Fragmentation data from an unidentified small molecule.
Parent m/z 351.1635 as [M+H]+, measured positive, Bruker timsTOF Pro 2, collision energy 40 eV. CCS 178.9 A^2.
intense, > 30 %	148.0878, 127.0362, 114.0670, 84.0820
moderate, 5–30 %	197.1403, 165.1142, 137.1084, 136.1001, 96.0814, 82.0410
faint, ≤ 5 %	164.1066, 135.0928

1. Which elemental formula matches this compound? C17H20F2N4O2
2. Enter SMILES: COCc1n[nH]c(C2CCCCN2C(=O)Cc2cc(F)ccc2F)n1
